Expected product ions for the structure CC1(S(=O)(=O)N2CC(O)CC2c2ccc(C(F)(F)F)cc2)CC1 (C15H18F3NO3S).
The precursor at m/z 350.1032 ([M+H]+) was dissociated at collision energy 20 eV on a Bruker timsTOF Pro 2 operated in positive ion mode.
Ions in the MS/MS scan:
121.0321 9
136.0436 12
165.0524 11
177.0513 7
178.0538 100
180.0500 5
185.0577 3
197.0567 11
212.0685 30
213.0761 92
228.0635 41
268.1310 89
312.0872 21
332.0927 94
334.0888 4
350.1022 5
